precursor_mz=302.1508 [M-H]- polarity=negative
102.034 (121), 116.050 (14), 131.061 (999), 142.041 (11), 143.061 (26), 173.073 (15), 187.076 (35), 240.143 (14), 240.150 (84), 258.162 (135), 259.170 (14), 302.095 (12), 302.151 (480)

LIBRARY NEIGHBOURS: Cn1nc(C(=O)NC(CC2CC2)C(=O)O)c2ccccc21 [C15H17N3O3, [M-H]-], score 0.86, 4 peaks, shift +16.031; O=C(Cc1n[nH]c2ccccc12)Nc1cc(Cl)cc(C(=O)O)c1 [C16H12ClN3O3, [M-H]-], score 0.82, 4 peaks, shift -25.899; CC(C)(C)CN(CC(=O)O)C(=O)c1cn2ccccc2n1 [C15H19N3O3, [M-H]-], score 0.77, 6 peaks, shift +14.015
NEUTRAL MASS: 303.1583
CANDIDATE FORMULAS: C16H21N3O3 (-0.7 ppm), C8H23ClFN7O2 (-1.7 ppm), C11H24F3N3OS (-3.8 ppm); 22 CHNOPSFCl formulas within 10 ppm
FORMULA: C16H21N3O3
FRAGMENTS: 258.162 C15H20N3O-, 240.150 C15H18N3-, 131.061 C8H7N2-, 102.034 C7H4N-
SMILES: Cn1nc(C(=O)N(CC(=O)O)CC(C)(C)C)c2ccccc21
INSTRUMENT: Bruker timsTOF Pro 2
COLLISION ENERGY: 20/40/60 eV combined
CCS: 187.1
